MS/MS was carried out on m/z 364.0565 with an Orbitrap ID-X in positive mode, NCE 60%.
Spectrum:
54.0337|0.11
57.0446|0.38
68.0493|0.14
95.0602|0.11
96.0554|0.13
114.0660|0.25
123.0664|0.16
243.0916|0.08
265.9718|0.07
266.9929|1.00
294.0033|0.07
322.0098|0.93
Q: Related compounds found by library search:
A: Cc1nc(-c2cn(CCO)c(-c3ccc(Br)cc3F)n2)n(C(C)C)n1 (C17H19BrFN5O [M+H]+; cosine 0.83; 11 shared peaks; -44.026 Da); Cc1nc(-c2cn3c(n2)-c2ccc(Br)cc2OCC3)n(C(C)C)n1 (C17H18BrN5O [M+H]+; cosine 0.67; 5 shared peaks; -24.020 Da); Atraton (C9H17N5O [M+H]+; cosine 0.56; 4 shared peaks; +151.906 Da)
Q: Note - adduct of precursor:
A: [M+H]+
Q: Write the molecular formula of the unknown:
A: C15H15BrFN5
Q: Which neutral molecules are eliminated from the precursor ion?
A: C3H6 (propene) to 322.0098
Q: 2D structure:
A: Cc1nc(-c2cnc(-c3ccc(Br)cc3F)[nH]2)n(C(C)C)n1
